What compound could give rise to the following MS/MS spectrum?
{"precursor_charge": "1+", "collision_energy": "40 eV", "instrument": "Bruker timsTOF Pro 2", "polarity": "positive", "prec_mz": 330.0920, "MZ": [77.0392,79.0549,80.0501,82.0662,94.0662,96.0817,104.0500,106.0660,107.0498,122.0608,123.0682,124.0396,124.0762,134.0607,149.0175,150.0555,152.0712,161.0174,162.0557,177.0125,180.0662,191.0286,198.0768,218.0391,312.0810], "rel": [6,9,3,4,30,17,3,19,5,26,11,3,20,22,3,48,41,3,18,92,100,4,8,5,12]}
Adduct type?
[M+H]+
What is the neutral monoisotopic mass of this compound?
329.0834
Formula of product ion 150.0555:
C8H8NO2+
Empirical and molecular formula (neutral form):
C16H15N3O3S
Q: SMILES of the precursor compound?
O=C(Nc1ccc2scnc2c1)c1coc(C2CCOCC2)n1
